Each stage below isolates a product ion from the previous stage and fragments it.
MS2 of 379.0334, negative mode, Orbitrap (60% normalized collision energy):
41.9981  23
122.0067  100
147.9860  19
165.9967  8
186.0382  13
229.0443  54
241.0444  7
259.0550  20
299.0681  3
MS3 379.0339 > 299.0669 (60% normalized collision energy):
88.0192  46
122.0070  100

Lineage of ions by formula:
C14H14ClF2N2O4S- -(CHClO2)-> C13H13F2N2O2S-
adduct	[M+Cl]-
formula	C14H14F2N2O4S
smiles	O=C(NC1CCOCCC1(F)F)c1cc2sc(C(=O)O)cc2[nH]1
